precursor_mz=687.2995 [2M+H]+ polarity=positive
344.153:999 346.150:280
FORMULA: C19H22ClN3O
INSTRUMENT: Bruker timsTOF Pro 2
COLLISION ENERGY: 20 eV
CCS: 270.1
